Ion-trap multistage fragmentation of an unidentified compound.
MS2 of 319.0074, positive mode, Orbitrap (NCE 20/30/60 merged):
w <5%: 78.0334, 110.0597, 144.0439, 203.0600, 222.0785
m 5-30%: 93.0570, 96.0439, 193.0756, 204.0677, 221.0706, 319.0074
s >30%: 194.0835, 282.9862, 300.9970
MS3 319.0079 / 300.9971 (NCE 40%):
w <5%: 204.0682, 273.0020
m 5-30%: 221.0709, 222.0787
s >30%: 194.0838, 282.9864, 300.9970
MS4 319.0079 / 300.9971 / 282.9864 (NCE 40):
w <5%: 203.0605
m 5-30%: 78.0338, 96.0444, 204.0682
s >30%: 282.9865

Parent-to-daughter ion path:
C14H12BrN2O2+, minus H2O gives C14H10BrN2O+, minus H2O gives C14H8BrN2+
ADDUCT	[M+H]+
FORMULA	C14H11BrN2O2
SMILES	O=C1Nc2ccc(Br)cc2C1(O)Cc1ccccn1
